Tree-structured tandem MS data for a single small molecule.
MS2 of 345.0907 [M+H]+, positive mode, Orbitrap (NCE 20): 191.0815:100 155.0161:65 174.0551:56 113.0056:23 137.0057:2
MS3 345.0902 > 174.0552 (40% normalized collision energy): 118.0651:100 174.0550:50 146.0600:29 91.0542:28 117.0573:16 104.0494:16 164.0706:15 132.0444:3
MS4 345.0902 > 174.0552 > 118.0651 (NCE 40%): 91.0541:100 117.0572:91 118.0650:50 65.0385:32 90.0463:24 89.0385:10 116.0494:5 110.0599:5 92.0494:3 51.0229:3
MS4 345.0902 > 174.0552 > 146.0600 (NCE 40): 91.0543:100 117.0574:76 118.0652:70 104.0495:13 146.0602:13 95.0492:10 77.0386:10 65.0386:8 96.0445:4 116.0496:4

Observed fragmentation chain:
C17H17N2O4S+ -(C7H9NO2S)-> C10H8NO2+ -(C2O2)-> C8H8N+
C17H17N2O4S+ -(C7H9NO2S)-> C10H8NO2+ -(CO)-> C9H8NO+
What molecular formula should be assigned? C17H16N2O4S. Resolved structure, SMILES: c1ccc(C(CC(=O)O)NC(=O)c2ccc3c(c2)CCC(=O)N3)s1.
